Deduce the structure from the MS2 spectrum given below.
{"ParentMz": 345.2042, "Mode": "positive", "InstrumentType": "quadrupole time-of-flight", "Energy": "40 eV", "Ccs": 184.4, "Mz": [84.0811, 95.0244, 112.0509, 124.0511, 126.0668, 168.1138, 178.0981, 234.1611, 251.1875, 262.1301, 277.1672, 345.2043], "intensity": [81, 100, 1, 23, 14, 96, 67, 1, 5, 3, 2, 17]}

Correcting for [M+H]+, the parent compound comes out at 345.2042 - 1.0073 = 344.1969 Da.
At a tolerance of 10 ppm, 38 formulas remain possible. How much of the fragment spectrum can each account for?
C15H29N4O3P -2.3 ppm, 100%
C17H24N6O2 +2.5 ppm, 100%
C12H25ClN10 +5.0 ppm, 100%
C16H28N2O6 +6.4 ppm, 100%
C15H23F3N6 +9.6 ppm, 100%
C17H24N6O2 or C12H25ClN10? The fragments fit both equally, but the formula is C17H24N6O2 (+2.5 ppm, RDBE 9).
MS2 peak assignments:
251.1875 C13H23N4O+, loss of C4H2N2O
178.0981 C9H12N3O+, loss of C8H13N3O
168.1138 C8H14N3O+, loss of C9H11N3O
126.0668 C5H8N3O+, loss of C12H17N3O
124.0511 C5H6N3O+, loss of C12H19N3O
95.0244 C4H3N2O+, loss of C13H22N4O
84.0811 C5H10N+, loss of C12H15N5O2; tetrahydropyridinium (piperidine type)
Annotation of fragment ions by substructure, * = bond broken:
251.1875 *N1CCCC(n2ncc(N(C)C(C)C)cc2=O)C1
178.0981 *C1CCCN(C(=O)c2cc[nH]n2)C1
168.1138 *n1ncc(N(C)C(C)C)cc1=O
95.0244 *C(=O)c1cc[nH]n1
The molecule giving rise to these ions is CC(C)N(C)c1cnn(C2CCCN(C(=O)c3cc[nH]n3)C2)c(=O)c1 (C17H24N6O2).
The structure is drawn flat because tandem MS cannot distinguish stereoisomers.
